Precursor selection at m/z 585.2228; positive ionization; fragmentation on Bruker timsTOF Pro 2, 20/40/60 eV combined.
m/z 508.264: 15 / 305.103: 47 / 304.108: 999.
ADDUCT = [2M+Na]+
FORMULA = C13H16FN3O3
